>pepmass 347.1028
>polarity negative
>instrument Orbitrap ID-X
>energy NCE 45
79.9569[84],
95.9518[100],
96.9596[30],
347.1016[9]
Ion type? [M-H]-
What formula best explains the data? C12H20N4O6S
Label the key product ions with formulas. 96.9596 HO4S-, 95.9518 O4S-, 79.9569 O3S-
Assign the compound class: Organic acids and derivatives / Carboxylic acids and derivatives
What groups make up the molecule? amide, secondary amine, urea, piperidine
Title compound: Relebactam
Structure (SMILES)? O=C(NC1CCNCC1)C1CCC2CN1C(=O)N2OS(=O)(=O)O
